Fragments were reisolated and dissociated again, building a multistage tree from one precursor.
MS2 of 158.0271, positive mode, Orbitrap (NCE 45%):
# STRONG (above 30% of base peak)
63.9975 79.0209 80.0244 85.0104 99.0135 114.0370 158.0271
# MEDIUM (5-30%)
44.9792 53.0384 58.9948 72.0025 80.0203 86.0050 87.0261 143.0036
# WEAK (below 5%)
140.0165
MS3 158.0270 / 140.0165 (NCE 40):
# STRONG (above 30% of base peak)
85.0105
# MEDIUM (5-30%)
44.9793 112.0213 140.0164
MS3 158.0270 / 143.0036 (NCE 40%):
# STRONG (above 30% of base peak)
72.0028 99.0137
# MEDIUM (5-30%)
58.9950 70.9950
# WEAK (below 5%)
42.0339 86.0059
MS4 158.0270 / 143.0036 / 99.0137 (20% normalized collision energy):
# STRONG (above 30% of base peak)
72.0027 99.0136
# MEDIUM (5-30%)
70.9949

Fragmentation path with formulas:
C6H8NO2S+, minus H2O gives C6H6NOS+
C6H8NO2S+, minus CH3 gives C5H5NO2S+, minus CO2 gives C4H5NS+
Question: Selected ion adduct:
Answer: [M+H]+
Question: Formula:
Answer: C6H7NO2S
Question: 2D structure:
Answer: CCc1ncsc1C(=O)O
